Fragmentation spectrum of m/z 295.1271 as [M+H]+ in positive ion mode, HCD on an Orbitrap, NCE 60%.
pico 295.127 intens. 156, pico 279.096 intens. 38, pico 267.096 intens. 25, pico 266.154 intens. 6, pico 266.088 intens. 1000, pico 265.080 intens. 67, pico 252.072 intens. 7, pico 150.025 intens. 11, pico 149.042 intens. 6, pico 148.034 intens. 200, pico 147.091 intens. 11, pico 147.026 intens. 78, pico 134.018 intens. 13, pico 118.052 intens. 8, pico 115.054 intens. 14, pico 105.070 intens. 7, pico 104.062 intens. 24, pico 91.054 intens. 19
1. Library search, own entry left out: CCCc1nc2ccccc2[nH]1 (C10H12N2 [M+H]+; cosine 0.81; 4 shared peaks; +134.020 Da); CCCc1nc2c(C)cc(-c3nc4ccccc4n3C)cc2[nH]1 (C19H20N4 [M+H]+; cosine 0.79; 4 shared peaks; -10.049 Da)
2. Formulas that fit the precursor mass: C8H19N6O4P (-2.4 ppm), C18H18N2S (+2.6 ppm), C10H14N8O3 (+3.2 ppm); 15 CHNOPSFCl formulas within 5 ppm
3. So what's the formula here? C18H18N2S
4. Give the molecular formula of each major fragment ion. 279.096 C17H15N2S+; 266.088 C16H14N2S+; 265.080 C16H13N2S+
5. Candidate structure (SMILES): c1(-c2ccnc(CCC)c2)nc(-c2ccc(C)cc2)cs1
6. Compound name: Fatostatin
